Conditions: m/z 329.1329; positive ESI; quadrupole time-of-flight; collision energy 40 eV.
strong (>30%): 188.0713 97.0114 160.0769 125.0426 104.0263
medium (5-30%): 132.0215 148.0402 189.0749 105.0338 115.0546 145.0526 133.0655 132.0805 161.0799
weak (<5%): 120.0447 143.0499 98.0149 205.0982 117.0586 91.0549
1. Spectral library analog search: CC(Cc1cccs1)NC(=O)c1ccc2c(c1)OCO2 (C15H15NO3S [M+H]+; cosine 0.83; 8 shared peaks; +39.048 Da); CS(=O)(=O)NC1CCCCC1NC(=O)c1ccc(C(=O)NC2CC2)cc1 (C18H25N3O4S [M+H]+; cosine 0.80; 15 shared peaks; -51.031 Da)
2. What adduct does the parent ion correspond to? [M+H]+
3. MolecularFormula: C18H20N2O2S
4. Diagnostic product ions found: 105.0338 = benzoyl
5. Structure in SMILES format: CC(Cc1ccsc1)NC(=O)c1ccc(C(=O)NC2CC2)cc1
6. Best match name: N1-cyclopropyl-N4-[1-(thiophen-3-yl)propan-2-yl]benzene-1,4-dicarboxamide
